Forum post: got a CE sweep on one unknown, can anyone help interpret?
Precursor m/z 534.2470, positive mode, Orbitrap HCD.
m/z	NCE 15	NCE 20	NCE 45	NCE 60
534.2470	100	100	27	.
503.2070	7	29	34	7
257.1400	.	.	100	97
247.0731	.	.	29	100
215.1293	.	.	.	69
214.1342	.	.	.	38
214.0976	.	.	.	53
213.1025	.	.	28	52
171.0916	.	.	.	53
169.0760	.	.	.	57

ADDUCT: [M+H]+
FRAGMENTS: 503.2070 C29H26F3N4O+; 257.1400 C14H17N4O+; 215.1293 C12H15N4+; 213.1025 C13H13N2O+
FORMULA: C30H30F3N5O
NAME: ILK-IN-2
SMILES: CNC(=O)CCc1cc(-c2ccc(-c3ccc(C(F)(F)F)cc3)cc2)nn1-c1ccc(N2CCNCC2)cc1
